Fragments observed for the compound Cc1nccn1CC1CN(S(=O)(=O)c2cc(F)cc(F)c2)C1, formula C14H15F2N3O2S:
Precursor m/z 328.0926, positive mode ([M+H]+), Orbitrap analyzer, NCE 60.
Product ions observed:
123.0921 100
141.0264 26
83.0605 17
82.0653 14
131.0308 12
95.0606 6
41.0387 5
68.0496 5
111.0244 4
176.9825 3
121.0764 3
67.0417 2
96.0684 2
